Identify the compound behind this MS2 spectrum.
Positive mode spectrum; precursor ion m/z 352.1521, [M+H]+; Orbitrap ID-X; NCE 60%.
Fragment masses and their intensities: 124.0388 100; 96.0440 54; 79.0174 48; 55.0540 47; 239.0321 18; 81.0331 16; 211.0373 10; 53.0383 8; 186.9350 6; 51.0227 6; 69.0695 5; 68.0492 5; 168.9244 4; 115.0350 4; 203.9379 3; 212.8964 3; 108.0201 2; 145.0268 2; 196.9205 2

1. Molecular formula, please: C16H21F4NO3
2. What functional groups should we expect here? amide; furan
3. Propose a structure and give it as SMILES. O=C(NC1CCCCCC1)c1ccc(COCC(F)(F)C(F)F)o1
